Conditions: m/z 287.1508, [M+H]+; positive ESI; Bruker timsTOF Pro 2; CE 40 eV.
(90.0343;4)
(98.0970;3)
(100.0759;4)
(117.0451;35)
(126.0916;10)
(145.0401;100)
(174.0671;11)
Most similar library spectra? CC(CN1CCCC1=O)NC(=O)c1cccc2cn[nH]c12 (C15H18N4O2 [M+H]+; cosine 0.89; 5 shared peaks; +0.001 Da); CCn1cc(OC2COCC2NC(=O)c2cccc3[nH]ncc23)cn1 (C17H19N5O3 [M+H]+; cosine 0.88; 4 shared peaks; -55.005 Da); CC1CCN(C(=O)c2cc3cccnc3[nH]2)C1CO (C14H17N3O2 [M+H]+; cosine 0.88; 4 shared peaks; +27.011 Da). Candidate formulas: C15H18N4O2 (+1.9 ppm), C13H23N2O3P (-3.9 ppm), C14H23ClN2O2 (-4.5 ppm), C10H24FN2O4P (-7.9 ppm); 23 CHNOPSFCl formulas within 10 ppm. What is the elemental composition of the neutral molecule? C15H18N4O2. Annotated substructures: amide; tertiary amine; benzene ring; morpholine; imidazole. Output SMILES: O=C(c1ccc2[nH]cnc2c1)N1CC(N2CCOCC2)C1.
